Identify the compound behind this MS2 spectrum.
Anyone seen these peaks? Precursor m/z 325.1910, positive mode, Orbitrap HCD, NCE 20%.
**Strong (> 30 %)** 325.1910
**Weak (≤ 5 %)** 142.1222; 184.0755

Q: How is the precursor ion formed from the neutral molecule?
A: [M+H]+
Q: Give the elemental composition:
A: C20H24N2O2
Q: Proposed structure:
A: C1CN(C(=O)c2cncc(-c3ccccc3)c2)CCC1(CC)CO
